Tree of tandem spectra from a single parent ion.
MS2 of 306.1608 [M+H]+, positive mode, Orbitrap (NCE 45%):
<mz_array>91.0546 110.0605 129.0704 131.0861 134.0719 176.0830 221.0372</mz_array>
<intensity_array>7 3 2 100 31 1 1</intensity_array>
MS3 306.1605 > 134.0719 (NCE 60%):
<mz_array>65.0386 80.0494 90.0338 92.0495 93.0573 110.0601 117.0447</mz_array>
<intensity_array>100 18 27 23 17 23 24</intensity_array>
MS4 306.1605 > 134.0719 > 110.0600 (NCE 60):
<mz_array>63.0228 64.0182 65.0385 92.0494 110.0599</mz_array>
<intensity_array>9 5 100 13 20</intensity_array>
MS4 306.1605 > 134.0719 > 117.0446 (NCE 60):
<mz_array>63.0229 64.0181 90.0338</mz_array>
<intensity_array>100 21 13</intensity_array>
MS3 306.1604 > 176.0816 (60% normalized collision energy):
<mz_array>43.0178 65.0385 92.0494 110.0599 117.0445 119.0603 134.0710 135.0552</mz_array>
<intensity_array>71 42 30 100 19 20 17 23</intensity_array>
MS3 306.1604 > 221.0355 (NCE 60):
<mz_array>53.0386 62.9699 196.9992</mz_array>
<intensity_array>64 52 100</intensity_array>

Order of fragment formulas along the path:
C19H20N3O+ -(C12H12O)-> C7H8N3+ -(H3N)-> C7H5N2+
C19H20N3O+ -(C10H10)-> C9H10N3O+
formula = C19H19N3O
smiles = Cc1cccnc1-c1noc(CC2CCCc3ccccc32)n1
